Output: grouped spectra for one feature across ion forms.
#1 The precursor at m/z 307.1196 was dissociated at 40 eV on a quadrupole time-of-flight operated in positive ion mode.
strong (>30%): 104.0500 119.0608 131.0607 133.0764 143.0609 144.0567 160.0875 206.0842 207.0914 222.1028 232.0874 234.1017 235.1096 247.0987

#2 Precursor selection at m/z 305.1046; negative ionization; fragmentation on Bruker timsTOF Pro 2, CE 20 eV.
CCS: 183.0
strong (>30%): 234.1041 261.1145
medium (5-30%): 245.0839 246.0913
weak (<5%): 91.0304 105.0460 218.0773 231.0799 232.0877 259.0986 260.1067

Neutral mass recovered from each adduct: 306.1123 from 307.1196 as [M+H]+; 306.1119 from 305.1046 as [M-H]-.
Formula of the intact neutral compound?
C17H14N4O2
Peak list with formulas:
from the [M-H]- precursor, 261.1145 C16H13N4-, 245.0839 C15H9N4-
Tentative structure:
Cn1cc(C=Cc2nc(-c3ccccc3)ncc2C(=O)O)cn1
